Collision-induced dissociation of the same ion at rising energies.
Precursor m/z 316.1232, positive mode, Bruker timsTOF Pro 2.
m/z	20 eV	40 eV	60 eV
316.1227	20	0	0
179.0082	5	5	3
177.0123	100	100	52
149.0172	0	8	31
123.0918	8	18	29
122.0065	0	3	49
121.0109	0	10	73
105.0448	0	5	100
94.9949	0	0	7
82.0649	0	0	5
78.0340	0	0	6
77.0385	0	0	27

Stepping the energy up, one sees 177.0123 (C8H5N2OS+) lose its lead to 105.0448 (C6H5N2+).
1. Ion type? [M+H]+
2. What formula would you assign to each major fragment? 177.0123 C8H5N2OS+; 149.0172 C7H5N2S+; 123.0918 C7H11N2+; 122.0065 C6H4NS+; 105.0448 C6H5N2+
3. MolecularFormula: C15H17N5OS
4. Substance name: N-[2-(3,5-dimethyl-1H-pyrazol-4-yl)ethyl]-5-(1H-pyrazol-3-yl)thiophene-2-carboxamide
5. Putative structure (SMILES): Cc1n[nH]c(C)c1CCNC(=O)c1ccc(-c2cc[nH]n2)s1
